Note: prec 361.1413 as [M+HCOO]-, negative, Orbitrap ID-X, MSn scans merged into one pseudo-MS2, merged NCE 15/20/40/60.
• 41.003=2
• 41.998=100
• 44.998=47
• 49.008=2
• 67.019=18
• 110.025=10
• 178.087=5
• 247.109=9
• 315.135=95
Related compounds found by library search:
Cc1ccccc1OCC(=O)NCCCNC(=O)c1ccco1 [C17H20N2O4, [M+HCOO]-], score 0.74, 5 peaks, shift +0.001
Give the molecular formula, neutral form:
C17H20N2O4
Main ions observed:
315.135 C17H19N2O4-; 247.109 C13H15N2O3-; 178.087 C10H12NO2-; 110.025 C5H4NO2-; 67.019 C4H3O-; 41.998 CNO-
Losses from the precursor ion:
CH2O2 (formic acid from the adduct) to 315.135
Are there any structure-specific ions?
41.998 = cyanate
Structure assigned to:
N-{2-[(3-propoxybenzoyl)amino]ethyl}-2-furamide
Annotated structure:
CCCOc1cccc(C(=O)NCCNC(=O)c2ccco2)c1
